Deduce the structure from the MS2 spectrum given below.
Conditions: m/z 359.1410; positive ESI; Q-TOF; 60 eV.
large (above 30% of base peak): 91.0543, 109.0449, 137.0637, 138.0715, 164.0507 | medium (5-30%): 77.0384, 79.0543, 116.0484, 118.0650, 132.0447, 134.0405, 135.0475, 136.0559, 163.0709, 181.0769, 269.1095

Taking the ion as [M+H]+, the neutral mass is 359.1410 - 1.0073 = 358.1337 Da.
92 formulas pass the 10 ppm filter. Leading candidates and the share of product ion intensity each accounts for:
C12H19FN8O2S +0.4 ppm, 95%
C20H15FN6 -1.4 ppm, 97%
C19H19FN2O4 +2.3 ppm, 100%
The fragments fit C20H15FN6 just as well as C19H19FN2O4, but the true formula is C19H19FN2O4 (+2.3 ppm, RDBE 11).
What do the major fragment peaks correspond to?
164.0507 C9H7FNO+, loss of C10H13NO3
138.0715 C8H9FN+, loss of C11H11NO4
137.0637 C8H8FN+, loss of C11H12NO4
136.0559 C8H7FN+, loss of C11H13NO4
132.0447 C8H6NO+, loss of C11H14FNO3
109.0449 C7H6F+, loss of C12H14N2O4; fluorobenzyl
91.0543 C7H7+, loss of C12H13FN2O4; benzyl/tropylium
Putative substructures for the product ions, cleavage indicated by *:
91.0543 *C(*)c1ccccc1
The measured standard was (2R)-2-{[3-fluoro-4-(morpholin-4-yl)phenyl]formamido}-2-phenylacetic acid (C19H19FN2O4), SMILES O=C(NC(C(=O)O)c1ccccc1)c1ccc(N2CCOCC2)c(F)c1.
